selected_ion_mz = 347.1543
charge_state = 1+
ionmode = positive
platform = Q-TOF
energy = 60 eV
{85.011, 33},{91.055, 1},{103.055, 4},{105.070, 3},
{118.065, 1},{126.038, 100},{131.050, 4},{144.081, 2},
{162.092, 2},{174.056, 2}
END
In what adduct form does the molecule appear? [M+H]+. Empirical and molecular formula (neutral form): C17H22N4O2S. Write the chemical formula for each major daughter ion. 131.050 C9H7O+, 126.038 C6H8NS+, 103.055 C8H7+. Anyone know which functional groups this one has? amide; urea; benzene ring; thiazole. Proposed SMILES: CNC(=O)c1cccc(CCNC(=O)NC(C)c2csc(C)n2)c1.
